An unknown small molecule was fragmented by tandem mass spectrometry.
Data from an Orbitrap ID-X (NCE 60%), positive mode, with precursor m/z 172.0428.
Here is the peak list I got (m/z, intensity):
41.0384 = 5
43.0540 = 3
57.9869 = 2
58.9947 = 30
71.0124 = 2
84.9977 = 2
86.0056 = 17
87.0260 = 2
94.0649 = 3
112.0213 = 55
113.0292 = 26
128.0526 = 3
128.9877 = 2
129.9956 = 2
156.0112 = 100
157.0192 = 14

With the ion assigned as [M+H]+, the free molecule has mass 172.0428 - 1.0073 = 171.0355.
Even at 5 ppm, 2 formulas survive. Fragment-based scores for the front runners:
C7H9NO2S +0.7 ppm, 100%
C5H3F2N5 -0.7 ppm, 43%
Under C7H9NO2S, m/z 112.0213 reads as C5H6NS+; under C5H3F2N5 it has no valid formula.
Of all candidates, C7H9NO2S explains the product ions best (+0.7 ppm, RDBE 4).
Interpreting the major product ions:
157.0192 C6H7NO2S+, loss of a methyl radical (CH3)
156.0112 C6H6NO2S+, loss of CH4
113.0292 C5H7NS+, loss of C2H3O2
112.0213 C5H6NS+, loss of C2H4O2
86.0056 C3H4NS+, loss of C4H6O2
43.0540 C3H7+, loss of C4H3NO2S
41.0384 C3H5+, loss of C4H5NO2S
Our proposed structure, CC(C)c1ncc(C(=O)O)s1, matches the formula C7H9NO2S.
